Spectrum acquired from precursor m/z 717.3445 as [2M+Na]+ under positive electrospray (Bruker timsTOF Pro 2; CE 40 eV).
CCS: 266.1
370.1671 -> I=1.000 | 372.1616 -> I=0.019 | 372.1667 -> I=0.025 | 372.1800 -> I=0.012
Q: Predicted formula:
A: C17H25N5OS
